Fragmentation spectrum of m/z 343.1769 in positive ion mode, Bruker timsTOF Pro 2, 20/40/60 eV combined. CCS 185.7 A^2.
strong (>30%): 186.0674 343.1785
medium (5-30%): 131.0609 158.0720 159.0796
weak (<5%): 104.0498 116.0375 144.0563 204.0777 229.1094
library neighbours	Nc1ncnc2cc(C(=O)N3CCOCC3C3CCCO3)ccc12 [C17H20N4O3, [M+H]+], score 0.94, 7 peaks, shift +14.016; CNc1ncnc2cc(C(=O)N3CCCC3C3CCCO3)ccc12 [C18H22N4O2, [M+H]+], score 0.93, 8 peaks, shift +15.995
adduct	[M+H]+
candidate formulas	C18H22N4O3 (+1.3 ppm), C12H28Cl2N6O (-1.6 ppm), C17H27ClN2O3 (-4.1 ppm); 49 CHNOPSFCl formulas within 10 ppm
formula	C18H22N4O3
smiles	O=C(c1ccc2c(NC)ncnc2c1)N1CCOCC1C1CCCO1
